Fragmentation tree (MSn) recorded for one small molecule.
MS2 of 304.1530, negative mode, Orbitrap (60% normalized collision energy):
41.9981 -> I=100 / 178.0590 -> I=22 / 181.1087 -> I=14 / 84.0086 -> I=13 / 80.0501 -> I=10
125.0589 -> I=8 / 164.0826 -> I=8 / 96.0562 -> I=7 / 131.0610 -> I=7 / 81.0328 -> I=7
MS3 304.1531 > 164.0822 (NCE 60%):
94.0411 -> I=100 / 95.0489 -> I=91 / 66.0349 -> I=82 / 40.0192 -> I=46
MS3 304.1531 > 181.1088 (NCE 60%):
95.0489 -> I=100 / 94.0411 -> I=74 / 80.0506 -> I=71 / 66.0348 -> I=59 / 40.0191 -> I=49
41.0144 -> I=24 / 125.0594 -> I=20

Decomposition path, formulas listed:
C13H18N7O2- -(C5H8N4O)-> C8H10N3O-
C13H18N7O2- -(C5H5N3O)-> C8H13N4O-
{"adduct": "[M-H]-", "formula": "C13H19N7O2", "smiles": "COCc1nc2n(n1)CC(NC(=O)Nc1cnn(C)c1)CC2"}
